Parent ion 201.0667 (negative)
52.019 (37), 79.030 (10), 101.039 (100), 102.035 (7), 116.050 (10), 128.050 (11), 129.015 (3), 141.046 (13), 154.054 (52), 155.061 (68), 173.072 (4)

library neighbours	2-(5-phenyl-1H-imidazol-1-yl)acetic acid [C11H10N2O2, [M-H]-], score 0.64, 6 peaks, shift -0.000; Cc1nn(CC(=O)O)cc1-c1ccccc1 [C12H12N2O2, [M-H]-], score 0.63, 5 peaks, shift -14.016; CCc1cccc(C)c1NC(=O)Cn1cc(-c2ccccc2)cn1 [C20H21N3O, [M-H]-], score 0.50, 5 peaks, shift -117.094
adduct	[M-H]-
candidate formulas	C11H10N2O2 (-1.2 ppm), C8H14ClF3 (+1.8 ppm), C6H11ClN6 (+3.0 ppm)
formula	C11H10N2O2
neutral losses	CH2O2 (formic acid (or H2O + CO)) to 155.061, C2H4O2 (acetic acid) to 141.046
smiles	O=C(O)Cn1ccc(-c2ccccc2)n1
name	(3-phenyl-1H-pyrazol-1-yl)acetic acid
instrument	Orbitrap ID-X
collision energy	NCE 60%
